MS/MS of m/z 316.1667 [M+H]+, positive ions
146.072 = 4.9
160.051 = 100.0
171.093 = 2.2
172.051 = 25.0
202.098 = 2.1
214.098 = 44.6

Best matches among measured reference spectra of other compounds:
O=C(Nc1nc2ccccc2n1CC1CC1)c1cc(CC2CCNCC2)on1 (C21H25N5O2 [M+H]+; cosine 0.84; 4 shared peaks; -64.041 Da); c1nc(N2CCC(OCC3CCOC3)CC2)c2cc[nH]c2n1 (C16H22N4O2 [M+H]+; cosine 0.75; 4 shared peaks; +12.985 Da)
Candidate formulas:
C12H24F3N3OS (+0.7 ppm), C10H27ClN5O2P (+1.1 ppm), C17H21N3O3 (+3.6 ppm), C13H25F3NO2P (+6.1 ppm), C10H18FN9O2 (+8.5 ppm); 33 CHNOPSFCl formulas within 10 ppm
Give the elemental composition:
C17H21N3O3
Which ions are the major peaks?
214.098 C12H12N3O+, 172.051 C9H6N3O+, 160.051 C8H6N3O+, 146.072 C8H8N3+
Neutral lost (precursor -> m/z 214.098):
C5H10O2
Predicted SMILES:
COC1(C(=O)Nc2nc3ccccc3n2CC2CC2)CCOC1
MS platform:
Bruker timsTOF Pro 2
Energy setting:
40 eV
CCS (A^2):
174.1
